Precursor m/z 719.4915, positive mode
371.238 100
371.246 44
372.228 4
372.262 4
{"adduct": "[2M+Na]+", "formula": "C19H32N4O2", "instrument": "Bruker timsTOF Pro 2", "collision_energy": "20 eV", "ccs": "272.5"}
